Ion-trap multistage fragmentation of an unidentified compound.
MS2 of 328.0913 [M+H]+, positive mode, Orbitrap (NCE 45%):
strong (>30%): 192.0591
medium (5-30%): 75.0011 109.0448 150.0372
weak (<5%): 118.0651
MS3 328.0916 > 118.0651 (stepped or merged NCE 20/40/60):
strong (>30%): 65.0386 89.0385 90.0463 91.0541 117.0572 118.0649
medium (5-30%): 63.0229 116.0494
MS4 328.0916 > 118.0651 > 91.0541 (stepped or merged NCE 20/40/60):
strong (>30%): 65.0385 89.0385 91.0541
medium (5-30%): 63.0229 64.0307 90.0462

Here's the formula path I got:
C17H15FN3OS+ -(C9H7FN2OS)-> C8H8N+ -(CHN)-> C7H7+
Which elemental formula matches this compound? C17H14FN3OS. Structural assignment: Cc1ccccc1-c1nnc(NC(=O)Cc2ccc(F)cc2)s1.
